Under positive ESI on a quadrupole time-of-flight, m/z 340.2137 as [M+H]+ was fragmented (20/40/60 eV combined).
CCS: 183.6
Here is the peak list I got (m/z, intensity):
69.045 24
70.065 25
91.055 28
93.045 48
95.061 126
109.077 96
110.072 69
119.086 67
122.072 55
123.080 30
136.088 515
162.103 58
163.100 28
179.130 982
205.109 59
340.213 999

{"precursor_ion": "C19H26N5O+", "fragments": "179.130 C9H15N4+; 136.088 C7H10N3+; 95.061 C5H7N2+", "formula": "C19H25N5O", "rdbe": "10", "groups": "urea; benzene ring; piperazine; pyrimidine", "smiles": "Cc1ccc(CCNC(=O)N2CCN(c3ccnc(C)n3)CC2)cc1"}
